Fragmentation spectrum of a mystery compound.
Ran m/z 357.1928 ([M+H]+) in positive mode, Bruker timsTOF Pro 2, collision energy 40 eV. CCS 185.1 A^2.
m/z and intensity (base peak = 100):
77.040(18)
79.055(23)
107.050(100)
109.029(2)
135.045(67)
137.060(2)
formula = C19H24N4O3
groups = amide, methoxy, pyrrolidine, furan
smiles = COCc1n[nH]c(C2CN(C(=O)c3ccoc3C3CC3)CC2C2CC2)n1
name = 5-[(3R,4R)-4-cyclopropyl-1-(2-cyclopropylfuran-3-carbonyl)pyrrolidin-3-yl]-3-(methoxymethyl)-1H-1,2,4-triazole
